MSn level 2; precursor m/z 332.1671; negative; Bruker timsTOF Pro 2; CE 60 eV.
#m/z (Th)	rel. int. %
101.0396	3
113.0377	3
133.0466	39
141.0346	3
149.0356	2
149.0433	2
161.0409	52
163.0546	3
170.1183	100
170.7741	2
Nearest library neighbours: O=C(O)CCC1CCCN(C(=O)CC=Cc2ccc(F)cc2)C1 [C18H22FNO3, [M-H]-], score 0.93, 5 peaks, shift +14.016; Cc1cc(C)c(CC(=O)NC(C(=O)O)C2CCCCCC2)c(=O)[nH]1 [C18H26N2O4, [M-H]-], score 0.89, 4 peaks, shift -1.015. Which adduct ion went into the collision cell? [M-H]-. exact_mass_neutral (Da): 333.1740. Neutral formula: C19H24FNO3. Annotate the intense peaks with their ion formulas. 170.1183 C9H16NO2-; 161.0409 C10H6FO-; 141.0346 C10H5O-; 133.0466 C9H6F-. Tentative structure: CC(C)(C(=O)O)C1CCCN(C(=O)C2CCc3cc(F)ccc32)C1.
